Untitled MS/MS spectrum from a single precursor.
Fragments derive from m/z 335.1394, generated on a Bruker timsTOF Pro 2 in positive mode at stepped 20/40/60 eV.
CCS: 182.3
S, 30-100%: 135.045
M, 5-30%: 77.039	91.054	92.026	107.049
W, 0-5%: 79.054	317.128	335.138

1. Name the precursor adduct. [M+H]+
2. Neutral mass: 334.1317
3. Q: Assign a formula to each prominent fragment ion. 135.045 C8H7O2+; 107.049 C7H7O+; 92.026 C6H4O+; 91.054 C7H7+; 77.039 C6H5+
4. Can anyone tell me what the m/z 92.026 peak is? C6H4O+
5. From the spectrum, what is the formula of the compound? C20H18N2O3
6. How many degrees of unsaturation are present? 13
7. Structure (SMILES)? COc1ccc(C(=O)Nc2cccn(Cc3ccccc3)c2=O)cc1
